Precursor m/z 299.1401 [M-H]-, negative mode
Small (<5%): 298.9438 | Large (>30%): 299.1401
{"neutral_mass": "300.1474", "candidate_formulas": "C17H20N2O3 (-0.1 ppm), C10H20N8OS (-2.3 ppm), C10H26ClN4O2P (-2.7 ppm), C12H21ClN6O (+2.8 ppm), C12H20F4N2O2 (+4.3 ppm); 15 CHNOPSFCl formulas within 5 ppm", "formula": "C17H20N2O3", "instrument": "Orbitrap ID-X", "collision_energy": "20% (normalized)"}
